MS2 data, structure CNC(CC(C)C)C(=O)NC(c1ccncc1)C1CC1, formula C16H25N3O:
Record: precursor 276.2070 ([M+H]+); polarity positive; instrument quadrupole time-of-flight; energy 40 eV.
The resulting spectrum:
#mass	Abundance [%]
70.0656	3
80.0501	18
93.0580	4
100.1126	100
103.0550	6
106.0656	3
115.0545	4
117.0577	33
120.0814	6
130.0656	96
132.0792	30
145.0762	6
146.0845	2
147.0922	22
149.1075	9
173.0714	26
